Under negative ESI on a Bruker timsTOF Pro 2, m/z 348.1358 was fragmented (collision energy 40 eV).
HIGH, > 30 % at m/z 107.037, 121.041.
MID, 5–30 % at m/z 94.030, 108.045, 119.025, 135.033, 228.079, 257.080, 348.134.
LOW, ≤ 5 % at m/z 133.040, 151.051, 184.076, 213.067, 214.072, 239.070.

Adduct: [M-H]-
Neutral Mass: 349.1426
Formula: C20H19N3O3
Groups: amide, benzene ring, pyridine
Smiles: Cc1ccc(C(=O)NCc2cccnc2OCc2ccccc2)c(=O)[nH]1
